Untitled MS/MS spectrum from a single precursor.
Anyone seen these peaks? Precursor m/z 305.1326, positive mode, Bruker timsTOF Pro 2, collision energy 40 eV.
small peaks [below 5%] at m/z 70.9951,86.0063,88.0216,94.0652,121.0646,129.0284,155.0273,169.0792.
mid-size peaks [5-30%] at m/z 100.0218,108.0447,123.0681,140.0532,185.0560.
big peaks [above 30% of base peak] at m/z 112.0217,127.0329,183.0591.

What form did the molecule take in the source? [M+H]+. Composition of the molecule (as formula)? C16H20N2O2S. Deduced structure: CCC(Oc1ccccc1C)C(=O)NCc1cnc(C)s1.
